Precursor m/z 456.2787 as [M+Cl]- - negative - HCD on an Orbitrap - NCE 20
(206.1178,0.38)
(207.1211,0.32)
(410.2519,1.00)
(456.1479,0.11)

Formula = C27H39N3O
Class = Benzenoids > Benzene and substituted derivatives > N-phenylureas
Smiles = C1CCC(CNC(=O)Nc2c(C(C)C)cccc2C(C)C)(c2ccc(N(C)C)cc2)C1
Name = Nevanimibe
